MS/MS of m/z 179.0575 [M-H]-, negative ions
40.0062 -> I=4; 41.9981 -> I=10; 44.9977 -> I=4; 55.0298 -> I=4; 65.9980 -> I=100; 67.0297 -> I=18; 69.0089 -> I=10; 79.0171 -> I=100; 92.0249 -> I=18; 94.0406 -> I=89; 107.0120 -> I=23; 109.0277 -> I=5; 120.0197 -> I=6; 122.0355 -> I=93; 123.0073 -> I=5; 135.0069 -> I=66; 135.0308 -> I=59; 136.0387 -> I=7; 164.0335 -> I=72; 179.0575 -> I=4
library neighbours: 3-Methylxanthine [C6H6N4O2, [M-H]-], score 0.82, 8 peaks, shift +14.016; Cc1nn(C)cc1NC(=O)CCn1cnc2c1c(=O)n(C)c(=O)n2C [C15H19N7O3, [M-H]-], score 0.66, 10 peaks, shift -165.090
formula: C7H8N4O2
fragments: 164.0335 C6H4N4O2-, 136.0387 C5H4N4O-, 135.0308 C5H3N4O-, 135.0069 C5HN3O2-, 41.9981 CNO-
class: Purines and purine derivatives
smiles: Cn1c(=O)c2[nH]cnc2n(C)c1=O
name: theophylline
reported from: Paullinia cupana, Ilex paraguariensis, among others
instrument: Orbitrap ID-X
collision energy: NCE 60%
